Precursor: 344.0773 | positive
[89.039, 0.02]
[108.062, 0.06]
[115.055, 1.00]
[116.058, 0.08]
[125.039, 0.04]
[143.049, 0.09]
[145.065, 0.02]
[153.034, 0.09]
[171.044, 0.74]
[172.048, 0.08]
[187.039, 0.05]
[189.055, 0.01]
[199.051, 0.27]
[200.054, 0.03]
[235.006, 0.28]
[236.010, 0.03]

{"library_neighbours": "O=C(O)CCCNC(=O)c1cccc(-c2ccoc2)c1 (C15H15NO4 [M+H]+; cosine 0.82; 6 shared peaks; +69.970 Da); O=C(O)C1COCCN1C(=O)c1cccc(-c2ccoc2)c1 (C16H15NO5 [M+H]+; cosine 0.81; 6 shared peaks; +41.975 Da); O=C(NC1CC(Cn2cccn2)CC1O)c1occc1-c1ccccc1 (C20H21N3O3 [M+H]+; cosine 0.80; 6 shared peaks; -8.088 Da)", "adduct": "[M+H]+", "formula": "C15H15F2NO4S", "smiles": "CCN(CC(F)F)S(=O)(=O)c1cccc2c(C(=O)O)cccc12", "instrument": "Bruker timsTOF Pro 2", "collision_energy": "stepped 20/40/60 eV"}
